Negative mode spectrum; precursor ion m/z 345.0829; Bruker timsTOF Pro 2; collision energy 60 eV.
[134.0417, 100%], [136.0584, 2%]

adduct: [M-H]-
neutral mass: 346.0900
candidate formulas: C10H14F4N4O5 (+0.4 ppm), C16H15FN4O2S (+0.6 ppm), C9H15FN10S2 (-1.4 ppm), C18H18O5S (+7.7 ppm); 101 CHNOPSFCl formulas within 10 ppm
formula: C16H15FN4O2S
precursor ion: C16H14FN4O2S-
smiles: Cc1cc(F)ccc1-n1cc(O)c(C(=O)NCCc2cscn2)n1
